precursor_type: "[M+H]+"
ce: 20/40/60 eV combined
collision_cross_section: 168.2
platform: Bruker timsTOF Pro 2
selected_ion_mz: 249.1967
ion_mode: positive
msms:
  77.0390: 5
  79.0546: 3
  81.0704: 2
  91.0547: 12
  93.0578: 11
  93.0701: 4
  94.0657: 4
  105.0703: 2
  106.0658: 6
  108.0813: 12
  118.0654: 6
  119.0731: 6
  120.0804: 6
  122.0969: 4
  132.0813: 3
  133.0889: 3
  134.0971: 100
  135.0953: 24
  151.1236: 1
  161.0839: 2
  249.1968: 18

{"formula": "C15H24N2O", "smiles": "CC(C)CCC(=O)NCc1cccc(N(C)C)c1"}
